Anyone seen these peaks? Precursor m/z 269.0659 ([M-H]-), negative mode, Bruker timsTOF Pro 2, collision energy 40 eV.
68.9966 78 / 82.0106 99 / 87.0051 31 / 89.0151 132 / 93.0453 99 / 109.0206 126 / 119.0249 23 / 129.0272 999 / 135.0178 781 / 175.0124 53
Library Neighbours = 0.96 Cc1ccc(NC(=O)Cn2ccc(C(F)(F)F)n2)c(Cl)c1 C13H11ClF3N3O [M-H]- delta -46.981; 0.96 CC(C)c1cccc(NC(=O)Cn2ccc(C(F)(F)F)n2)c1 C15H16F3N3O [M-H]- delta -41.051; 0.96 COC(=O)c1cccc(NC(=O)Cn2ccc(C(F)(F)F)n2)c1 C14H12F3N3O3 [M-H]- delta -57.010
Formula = C11H9F3N4O
Precursor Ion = C11H8F3N4O-
Fragments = 135.0178 C4H2F3N2-, 129.0272 C5H3F2N2-, 89.0151 C5HN2-
Smiles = O=C(Cn1ccc(C(F)(F)F)n1)Nc1cccnc1
